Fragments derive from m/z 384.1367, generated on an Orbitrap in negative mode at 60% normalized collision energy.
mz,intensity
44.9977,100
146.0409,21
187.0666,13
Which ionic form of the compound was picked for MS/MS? [M+HCOO]-. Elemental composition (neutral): C19H18FN3O2. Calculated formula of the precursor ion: C20H19FN3O4-. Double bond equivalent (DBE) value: 12. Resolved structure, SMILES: O=C(NCc1ccco1)C1CCCN1c1ccnc2c(F)cccc12.
